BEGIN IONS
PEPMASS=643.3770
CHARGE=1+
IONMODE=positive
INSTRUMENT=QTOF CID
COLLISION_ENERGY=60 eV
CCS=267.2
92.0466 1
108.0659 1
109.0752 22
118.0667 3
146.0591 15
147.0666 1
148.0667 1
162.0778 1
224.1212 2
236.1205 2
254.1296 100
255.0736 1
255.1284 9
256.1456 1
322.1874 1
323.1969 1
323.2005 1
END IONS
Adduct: [2M+H]+
Formula: C20H23N3O
Precursor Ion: C40H47N6O2+
Name: N-[3-(cyclopentylamino)phenyl]-2-(pyridin-3-yl)cyclopropane-1-carboxamide
Smiles: O=C(Nc1cccc(NC2CCCC2)c1)C1CC1c1cccnc1
